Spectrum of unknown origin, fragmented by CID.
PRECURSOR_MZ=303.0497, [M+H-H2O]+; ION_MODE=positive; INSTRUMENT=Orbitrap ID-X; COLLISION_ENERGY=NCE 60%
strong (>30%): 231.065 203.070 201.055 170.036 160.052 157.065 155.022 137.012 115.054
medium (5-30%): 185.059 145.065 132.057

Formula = C15H12O8
Smiles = COc1cc(O)c(C(=O)O)c(-c2c(C)cc(C(=O)O)oc2=O)c1
Name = alternarian acid
